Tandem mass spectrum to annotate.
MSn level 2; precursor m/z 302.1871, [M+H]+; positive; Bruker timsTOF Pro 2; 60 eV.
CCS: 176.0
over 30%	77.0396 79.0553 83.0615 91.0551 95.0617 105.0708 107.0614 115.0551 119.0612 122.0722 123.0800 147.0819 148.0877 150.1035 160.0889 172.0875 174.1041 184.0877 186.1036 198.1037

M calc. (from [M+H]+): 302.1871 - 1.0073 = 301.1798 Da
Accurate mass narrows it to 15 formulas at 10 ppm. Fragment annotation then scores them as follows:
C10H23N9S +0.4 ppm, 73%
C17H23N3O2 +2.6 ppm, 100%
C15H28NO3P -2.8 ppm, 78%
C10H20FN9O +7.8 ppm, 88%
C12H21F2N7 -9.4 ppm, 69%
Selected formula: C17H23N3O2 (error +2.6 ppm, RDBE 8).
Which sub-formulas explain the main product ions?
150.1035 C8H12N3+, loss of C9H12O2
148.0877 C8H10N3+, loss of C9H14O2
123.0800 C8H11O+, loss of C9H13N3O
107.0614 C6H7N2+, loss of C11H17NO2
91.0551 C7H7+, loss of C10H17N3O2
79.0553 C6H7+, loss of C11H17N3O2
77.0396 C6H5+, loss of C11H19N3O2
Observed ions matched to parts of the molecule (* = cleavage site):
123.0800 *CCCC(*)c1ccco1
107.0614 *Cc1nc(*)cc(C)n1
What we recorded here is 2-(ethoxymethyl)-4-[2-(furan-2-yl)piperidin-1-yl]-6-methylpyrimidine, with formula C17H23N3O2 and SMILES CCOCc1nc(C)cc(N2CCCCC2c2ccco2)n1.
